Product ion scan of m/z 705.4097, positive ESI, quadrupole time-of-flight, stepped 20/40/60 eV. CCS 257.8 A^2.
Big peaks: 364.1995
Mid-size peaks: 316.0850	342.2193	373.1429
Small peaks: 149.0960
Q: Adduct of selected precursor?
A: [2M+Na]+
Q: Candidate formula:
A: C20H27N3O2
Q: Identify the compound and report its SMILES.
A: CCC(c1ccncc1)N(C)C(=O)NC(C)c1cc(C)ccc1OC
